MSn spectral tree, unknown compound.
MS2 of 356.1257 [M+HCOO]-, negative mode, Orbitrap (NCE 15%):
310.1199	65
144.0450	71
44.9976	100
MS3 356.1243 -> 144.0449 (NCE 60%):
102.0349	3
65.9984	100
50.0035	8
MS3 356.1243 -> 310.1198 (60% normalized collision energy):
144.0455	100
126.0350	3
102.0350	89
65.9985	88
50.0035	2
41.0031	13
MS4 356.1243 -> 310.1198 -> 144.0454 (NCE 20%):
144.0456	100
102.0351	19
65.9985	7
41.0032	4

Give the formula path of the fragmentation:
C18H18N3O5- -(C9H12N2O4)-> C9H6NO-
C18H18N3O5- -(CH2O2)-> C17H16N3O3- -(C8H10N2O2)-> C9H6NO-
FORMULA	C17H17N3O3
SMILES	Cc1noc(C)c1CC(=O)NCc1cc(-c2ccccc2)on1
